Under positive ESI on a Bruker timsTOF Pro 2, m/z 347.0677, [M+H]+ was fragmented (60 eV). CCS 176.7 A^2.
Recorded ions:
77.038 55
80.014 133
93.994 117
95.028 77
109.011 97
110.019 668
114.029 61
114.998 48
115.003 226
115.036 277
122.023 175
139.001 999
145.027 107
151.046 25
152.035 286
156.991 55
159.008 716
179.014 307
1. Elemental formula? C14H13F3N2O3S
2. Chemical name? N-{1-[5-(trifluoromethyl)thiophen-3-yl]ethyl}-4H,6H,7H-pyrano[3,4-d][1,2]oxazole-3-carboxamide
3. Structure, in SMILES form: n1oc2c(c1C(=O)NC(C)c1csc(C(F)(F)F)c1)COCC2
